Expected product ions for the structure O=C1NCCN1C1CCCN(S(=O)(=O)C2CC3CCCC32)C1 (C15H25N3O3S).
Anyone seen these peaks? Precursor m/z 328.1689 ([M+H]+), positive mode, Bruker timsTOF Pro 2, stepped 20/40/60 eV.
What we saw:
ABUNDANT, over 30%: 84.081 / 170.129 / 328.169 | LESS ABUNDANT, 5 to 30%: 95.086 / 198.070 / 264.207 | LOW ABUNDANCE, up to 5%: 93.070 / 153.103 / 178.160 / 216.080
